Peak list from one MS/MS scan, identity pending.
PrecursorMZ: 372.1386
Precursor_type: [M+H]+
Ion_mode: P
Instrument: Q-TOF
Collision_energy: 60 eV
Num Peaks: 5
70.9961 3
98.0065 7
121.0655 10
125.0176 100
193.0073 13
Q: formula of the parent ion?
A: C19H22N3O3S+
Q: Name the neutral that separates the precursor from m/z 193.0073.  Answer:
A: C11H17NO
Q: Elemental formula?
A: C19H21N3O3S
Q: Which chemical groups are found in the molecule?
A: amide; methoxy; benzene ring; thiazole; pyrimidine
Q: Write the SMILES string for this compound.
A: COc1ccc(CCC(C)NC(=O)c2cnc3scc(C)n3c2=O)cc1
